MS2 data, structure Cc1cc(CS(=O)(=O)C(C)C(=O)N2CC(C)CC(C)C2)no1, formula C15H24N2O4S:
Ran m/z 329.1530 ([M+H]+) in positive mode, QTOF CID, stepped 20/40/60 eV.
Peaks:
# large (> 30 %)
98.097 [C6H12N+], 114.128 [C7H16N+], 154.123 [C9H16NO+], 216.033 [C8H10NO4S+], 329.153 [C15H25N2O4S+]
# medium (5–30 %)
84.081 [C5H10N+], 96.045 [C5H6NO+], 112.113 [C7H14N+], 124.076 [C7H10NO+], 140.108 [C8H14NO+], 169.147 [C10H19NO+]
Ion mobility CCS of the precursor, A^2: 171.6
